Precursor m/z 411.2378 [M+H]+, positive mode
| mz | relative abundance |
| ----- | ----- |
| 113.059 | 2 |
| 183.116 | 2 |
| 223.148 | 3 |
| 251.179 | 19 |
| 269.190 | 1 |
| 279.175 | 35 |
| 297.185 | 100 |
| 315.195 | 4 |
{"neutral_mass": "410.2305", "formula": "C22H34O7", "fragments": "315.195 C20H27O3+, 297.185 C20H25O2+", "np_class": "Terpenoids > Diterpenoids > Grayanotoxane diterpenoids", "smiles": "O=C(C)OC1CC23CC(C)(O)C(CCC2C(C)(O)C2C4OC4C(C)(C)C12O)C3O", "name": "Rhodojaponin II", "instrument": "Orbitrap ID-X", "collision_energy": "20% (normalized)"}
